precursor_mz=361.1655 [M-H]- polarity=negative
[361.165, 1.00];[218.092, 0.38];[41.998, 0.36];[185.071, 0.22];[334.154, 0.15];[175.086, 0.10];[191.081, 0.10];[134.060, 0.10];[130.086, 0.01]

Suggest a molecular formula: C21H22N4O2. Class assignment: Organoheterocyclic compounds > Indoles and derivatives > Indoles. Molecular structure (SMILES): Cc1noc2nc(C(C)C)cc(C(=O)NCCc3c[nH]c4ccccc34)c12. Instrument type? Orbitrap ID-X. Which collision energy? 20% (normalized).
